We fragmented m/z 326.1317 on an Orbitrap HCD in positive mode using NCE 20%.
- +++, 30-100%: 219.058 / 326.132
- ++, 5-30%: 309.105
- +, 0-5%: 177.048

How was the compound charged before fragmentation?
[M+H]+
Monoisotopic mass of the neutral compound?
325.1249
Precursor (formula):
C18H20N3OS+
m/z 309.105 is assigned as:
C18H17N2OS+
Neutral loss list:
H3N (ammonia) to 309.105
Formula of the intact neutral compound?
C18H19N3OS
Structural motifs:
aniline nitrogen, benzene ring, thiophene, pyrimidine
Connectivity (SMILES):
Cc1ccc(NCc2nc3sc4c(c3c(=O)[nH]2)CCCC4)cc1
